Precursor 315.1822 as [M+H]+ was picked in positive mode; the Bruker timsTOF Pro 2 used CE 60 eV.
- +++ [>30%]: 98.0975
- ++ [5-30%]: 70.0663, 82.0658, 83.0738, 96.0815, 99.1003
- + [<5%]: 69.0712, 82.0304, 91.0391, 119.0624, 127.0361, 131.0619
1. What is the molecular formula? C17H22N4O2
2. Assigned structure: Cc1cc(C(=O)Nc2ccccc2NC2CCN(C)CC2)on1
